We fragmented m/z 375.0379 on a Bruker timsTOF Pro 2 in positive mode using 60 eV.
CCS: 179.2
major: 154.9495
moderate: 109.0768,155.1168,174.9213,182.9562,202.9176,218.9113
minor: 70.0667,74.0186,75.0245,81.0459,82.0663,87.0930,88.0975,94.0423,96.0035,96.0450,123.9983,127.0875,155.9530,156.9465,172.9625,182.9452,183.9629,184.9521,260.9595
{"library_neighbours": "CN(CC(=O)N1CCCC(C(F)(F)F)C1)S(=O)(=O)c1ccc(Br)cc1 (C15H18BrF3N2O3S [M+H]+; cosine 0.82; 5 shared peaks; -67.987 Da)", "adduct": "[M+H]+", "formula": "C14H19BrN2O3S", "smiles": "NC1CCN(C(=O)CCCS(=O)(=O)c2ccc(Br)cc2)C1"}
